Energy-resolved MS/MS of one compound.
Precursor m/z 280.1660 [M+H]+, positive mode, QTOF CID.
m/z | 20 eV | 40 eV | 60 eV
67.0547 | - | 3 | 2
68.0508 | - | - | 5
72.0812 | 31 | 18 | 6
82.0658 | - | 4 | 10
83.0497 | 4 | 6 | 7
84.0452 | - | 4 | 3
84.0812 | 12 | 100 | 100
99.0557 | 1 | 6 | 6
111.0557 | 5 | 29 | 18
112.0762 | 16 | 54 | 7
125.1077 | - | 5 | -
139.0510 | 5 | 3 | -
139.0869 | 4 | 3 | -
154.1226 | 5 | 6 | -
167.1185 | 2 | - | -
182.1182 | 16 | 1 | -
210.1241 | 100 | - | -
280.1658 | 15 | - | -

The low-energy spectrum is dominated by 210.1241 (C10H16N3O2+), the high-energy spectrum by 84.0812 (C5H10N+).
Question: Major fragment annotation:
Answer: 210.1241 C10H16N3O2+; 182.1182 C10H16NO2+; 112.0762 C6H10NO+; 111.0557 C5H7N2O+; 84.0812 C5H10N+; 72.0812 C4H10N+
Question: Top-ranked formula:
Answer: C14H21N3O3
Question: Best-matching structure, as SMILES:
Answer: Cc1cc(NC(=O)CN(CC2CCOC2)C2CC2)no1
